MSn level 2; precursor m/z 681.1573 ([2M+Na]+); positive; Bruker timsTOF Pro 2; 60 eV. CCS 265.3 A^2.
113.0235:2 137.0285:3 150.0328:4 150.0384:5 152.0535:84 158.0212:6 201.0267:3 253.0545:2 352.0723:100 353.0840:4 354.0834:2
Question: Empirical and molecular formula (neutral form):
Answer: C16H15N3O3S
Question: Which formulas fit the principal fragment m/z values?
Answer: 158.0212 C7H5NNaO2+, 152.0535 C8H10NS+
Question: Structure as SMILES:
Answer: Cc1cnc(C(NC(=O)c2cc(-c3ccco3)on2)C2CC2)s1
Question: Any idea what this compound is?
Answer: N-[cyclopropyl(5-methyl-1,3-thiazol-2-yl)methyl]-5-(furan-2-yl)-1,2-oxazole-3-carboxamide
